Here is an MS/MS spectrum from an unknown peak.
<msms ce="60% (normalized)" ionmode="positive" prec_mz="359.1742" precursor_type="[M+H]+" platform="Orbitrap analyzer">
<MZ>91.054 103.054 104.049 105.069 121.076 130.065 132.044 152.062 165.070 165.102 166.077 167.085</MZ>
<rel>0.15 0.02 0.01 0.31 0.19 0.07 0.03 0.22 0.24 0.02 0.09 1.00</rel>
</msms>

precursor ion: C23H23N2O2+
formula: C23H22N2O2
rdbe: 14
class: Benzenoids > Benzene and substituted derivatives > Diphenylmethanes
groups: amide, benzene ring
smiles: O=C(CCc1ccccc1)NNC(=O)C(c1ccccc1)c1ccccc1
